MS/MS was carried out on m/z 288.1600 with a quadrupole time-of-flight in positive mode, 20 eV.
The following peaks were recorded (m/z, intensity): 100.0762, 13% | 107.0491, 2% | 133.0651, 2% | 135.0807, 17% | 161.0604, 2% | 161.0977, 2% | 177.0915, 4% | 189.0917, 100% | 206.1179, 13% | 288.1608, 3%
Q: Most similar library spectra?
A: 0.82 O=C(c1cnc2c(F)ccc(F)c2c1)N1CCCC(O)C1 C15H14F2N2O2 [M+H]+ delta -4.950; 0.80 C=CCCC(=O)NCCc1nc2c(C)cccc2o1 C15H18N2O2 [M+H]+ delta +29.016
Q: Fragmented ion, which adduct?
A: [M+H-NH3]+
Q: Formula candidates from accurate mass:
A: C17H24N2O3 (+1.9 ppm), C16H29ClO3 (-4.1 ppm), C12H25ClN6O (+4.7 ppm), C14H28N2O3S (-9.2 ppm); 15 CHNOPSFCl formulas within 10 ppm
Q: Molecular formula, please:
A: C17H24N2O3
Q: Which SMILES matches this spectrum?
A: CCOc1ccc(CC(CNC(=O)C2CCC2)C(N)=O)cc1
